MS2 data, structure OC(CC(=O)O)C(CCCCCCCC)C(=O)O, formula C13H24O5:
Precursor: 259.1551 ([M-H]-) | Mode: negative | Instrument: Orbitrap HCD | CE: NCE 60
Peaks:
[41.0029,53 C2HO-; 43.0186,100 C2H3O-; 59.0135,19 C2H3O2-; 87.0085,20 C3H3O3-; 153.1284,11 C10H17O-; 155.1441,31 C10H19O-; 171.1391,5 C10H19O2-]
